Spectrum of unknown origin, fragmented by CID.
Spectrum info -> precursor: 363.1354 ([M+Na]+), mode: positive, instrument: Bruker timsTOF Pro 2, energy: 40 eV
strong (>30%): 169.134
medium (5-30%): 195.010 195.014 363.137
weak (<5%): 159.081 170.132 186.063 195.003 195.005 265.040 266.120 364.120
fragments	195.010 C9H7O3S+; 169.134 C9H17N2O+
formula	C16H24N2O4S
smiles	CC1CCCCN1C(=O)NCCOc1ccc(S(C)(=O)=O)cc1
